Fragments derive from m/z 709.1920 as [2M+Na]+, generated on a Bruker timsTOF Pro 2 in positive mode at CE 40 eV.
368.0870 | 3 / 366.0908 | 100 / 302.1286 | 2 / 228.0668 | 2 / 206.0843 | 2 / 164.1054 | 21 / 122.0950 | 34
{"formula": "C16H22ClNO3S", "fragments": "164.1054 C8H15NNaO+, 122.0950 C6H13NNa+", "smiles": "CC1CCN(C(=O)CS(=O)(=O)C(C)c2ccc(Cl)cc2)CC1", "name": "2-[1-(4-chlorophenyl)ethanesulfonyl]-1-(4-methylpiperidin-1-yl)ethan-1-one"}
